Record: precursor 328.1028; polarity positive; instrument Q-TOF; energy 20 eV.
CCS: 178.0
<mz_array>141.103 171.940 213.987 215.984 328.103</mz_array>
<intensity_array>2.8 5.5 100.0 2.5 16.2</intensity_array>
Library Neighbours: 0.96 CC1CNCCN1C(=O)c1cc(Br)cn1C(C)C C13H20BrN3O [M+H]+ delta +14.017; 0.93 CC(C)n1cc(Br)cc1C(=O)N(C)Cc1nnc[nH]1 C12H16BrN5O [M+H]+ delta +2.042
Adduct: [M+H]+
Formula: C14H22BrN3O
Precursor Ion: C14H23BrN3O+
Smiles: CC1CN(C(=O)c2cc(Br)cn2C(C)C)CC(C)N1
